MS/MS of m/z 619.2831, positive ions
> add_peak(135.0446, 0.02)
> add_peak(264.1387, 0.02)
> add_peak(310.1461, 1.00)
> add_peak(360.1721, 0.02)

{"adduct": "[2M+H]+", "formula": "C19H19NO3", "rdbe": "11", "groups": "carboxylic acid; amide; benzene ring", "smiles": "O=C(NC(C(=O)O)c1ccccc1)C1CCc2ccccc2C1", "instrument": "Bruker timsTOF Pro 2", "collision_energy": "20 eV", "ccs": "245.9"}
